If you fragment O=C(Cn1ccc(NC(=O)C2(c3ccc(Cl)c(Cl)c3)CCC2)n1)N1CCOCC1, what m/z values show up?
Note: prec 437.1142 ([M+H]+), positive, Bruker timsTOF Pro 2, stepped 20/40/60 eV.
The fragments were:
# large
437.1154 [C20H23Cl2N4O3+]
# medium
164.0391 [C10H9Cl+] 170.9769 [C8H5Cl2+] 184.9925 [C9H7Cl2+] 199.0082 [C10H9Cl2+] 294.0201 [C13H10Cl2N3O+] 391.0737 [C18H17Cl2N4O2+] 409.0842 [C18H19Cl2N4O3+]
